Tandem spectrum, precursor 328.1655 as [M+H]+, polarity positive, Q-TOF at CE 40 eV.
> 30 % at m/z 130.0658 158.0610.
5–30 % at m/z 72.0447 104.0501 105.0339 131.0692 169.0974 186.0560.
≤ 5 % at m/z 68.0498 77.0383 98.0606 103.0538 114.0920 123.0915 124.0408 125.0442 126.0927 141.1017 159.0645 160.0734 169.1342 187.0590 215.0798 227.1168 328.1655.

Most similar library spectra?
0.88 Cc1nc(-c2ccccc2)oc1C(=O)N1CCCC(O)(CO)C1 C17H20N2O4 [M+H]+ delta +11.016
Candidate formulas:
C18H21N3O3 (-0.2 ppm), C14H25F3NO2P (+2.2 ppm), C16H20F3N3O (+7.3 ppm), C14H27ClFNO4 (-9.3 ppm); 37 CHNOPSFCl formulas within 10 ppm
Formula:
C18H21N3O3
Assign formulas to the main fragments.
186.0560 C11H8NO2+; 169.0974 C8H13N2O2+; 158.0610 C10H8NO+; 130.0658 C9H8N+; 72.0447 C3H6NO+
Tentative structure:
Cc1nc(-c2ccccc2)oc1C(=O)N1CCC(C(=O)N(C)C)C1
